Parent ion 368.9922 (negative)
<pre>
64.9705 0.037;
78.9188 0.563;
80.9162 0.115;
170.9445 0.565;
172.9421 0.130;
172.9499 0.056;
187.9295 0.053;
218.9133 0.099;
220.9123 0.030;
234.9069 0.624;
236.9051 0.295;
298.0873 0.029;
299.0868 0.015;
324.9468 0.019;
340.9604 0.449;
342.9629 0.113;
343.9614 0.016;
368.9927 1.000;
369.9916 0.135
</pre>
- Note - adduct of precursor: [M-H]-
- Neutral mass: 369.9987
- Based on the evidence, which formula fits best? C14H15BrN2O3S
- Exercise: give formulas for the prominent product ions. 340.9604 C12H10BrN2O3S-, 234.9069 C6H4BrO3S-, 218.9133 C6H4BrO2S-, 170.9445 C6H4BrO-, 78.9188 Br-, 64.9705 HO2S-
- Which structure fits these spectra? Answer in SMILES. CCOc1ccc(Br)cc1S(=O)(=O)NCc1cccnc1
- Instrument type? Bruker timsTOF Pro 2
- CE: stepped 20/40/60 eV
- CCS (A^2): 173.6
